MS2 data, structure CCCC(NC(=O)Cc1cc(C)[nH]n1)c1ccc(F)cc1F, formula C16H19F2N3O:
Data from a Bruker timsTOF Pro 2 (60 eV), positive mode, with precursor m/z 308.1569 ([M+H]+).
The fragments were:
95.0608; 21 [C5H7N2+] | 101.0200; 7 | 107.0297; 6 [C7H4F+] | 127.0357; 100 [C7H5F2+]
Collision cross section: 178.5
